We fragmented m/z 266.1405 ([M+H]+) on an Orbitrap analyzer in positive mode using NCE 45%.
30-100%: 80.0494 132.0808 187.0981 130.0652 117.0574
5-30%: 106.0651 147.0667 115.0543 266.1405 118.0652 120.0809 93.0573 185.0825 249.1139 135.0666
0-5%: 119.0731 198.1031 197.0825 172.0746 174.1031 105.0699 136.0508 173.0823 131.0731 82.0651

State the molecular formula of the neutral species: C15H15N5
Write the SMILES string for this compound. Cc1cc(C#N)nc(N2CCCC2c2cccnc2)n1
